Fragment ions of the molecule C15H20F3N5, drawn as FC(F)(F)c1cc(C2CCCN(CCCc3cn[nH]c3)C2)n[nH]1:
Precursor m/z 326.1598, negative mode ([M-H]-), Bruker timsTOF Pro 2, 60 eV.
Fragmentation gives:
s, > 30 %: 161.0336 [C6H4F3N2-]
m, 5–30 %: 203.0804 [C9H10F3N2-], 202.0623, 113.0208, 173.0216, 188.0445 [C7H5F3N3-], 175.0488 [C7H6F3N2-], 174.0403 [C7H5F3N2-]
w, ≤ 5 %: 259.1339, 149.0423, 131.0482, 174.0332, 218.0911 [C9H11F3N3-], 148.0247 [C5H3F3N2-], 201.0564, 167.0605, 238.1334
Collision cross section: 168.7
